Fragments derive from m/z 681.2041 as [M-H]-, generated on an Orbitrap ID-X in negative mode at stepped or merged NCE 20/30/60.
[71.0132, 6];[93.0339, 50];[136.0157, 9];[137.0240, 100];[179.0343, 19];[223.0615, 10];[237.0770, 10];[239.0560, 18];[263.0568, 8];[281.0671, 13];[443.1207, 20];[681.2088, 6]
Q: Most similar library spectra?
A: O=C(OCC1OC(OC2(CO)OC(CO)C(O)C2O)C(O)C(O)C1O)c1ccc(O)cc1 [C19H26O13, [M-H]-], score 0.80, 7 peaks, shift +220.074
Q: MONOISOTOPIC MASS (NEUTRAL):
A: 682.2109
Q: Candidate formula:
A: C31H38O17
Q: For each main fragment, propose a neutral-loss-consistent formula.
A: 443.1207 C19H23O12-, 179.0343 C9H7O4-, 137.0240 C7H5O3-
Q: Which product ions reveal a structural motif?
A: 179.0343 = caffeate
Q: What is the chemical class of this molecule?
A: Phenylpropanoids and polyketides > Cinnamic acids and derivatives > Hydroxycinnamic acids and derivatives
Q: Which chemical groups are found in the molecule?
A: ester; phenol; alcohol; methoxy; glycoside; benzene ring
Q: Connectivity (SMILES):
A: COc1cc(C=CC(=O)OC2C(O)C(CO)OC2(CO)OC2OC(COC(=O)c3ccc(O)cc3)C(O)C(O)C2O)cc(OC)c1OC
Q: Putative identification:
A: Tenuifoliside A
Q: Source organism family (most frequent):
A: Polygalaceae
